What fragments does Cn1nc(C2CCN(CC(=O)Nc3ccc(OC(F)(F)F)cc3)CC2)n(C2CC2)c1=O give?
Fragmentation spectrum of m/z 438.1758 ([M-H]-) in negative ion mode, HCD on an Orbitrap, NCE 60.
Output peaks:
68.996 (7.7) "CF3-", 82.029 (7.6) "C4H4NO-", 84.990 (100.0) "CF3O-", 110.041 (12.5), 134.024 (34.5) "C7H4NO2-", 155.004 (10.4), 176.032 (75.4), 193.109 (8.1) "C9H13N4O-"
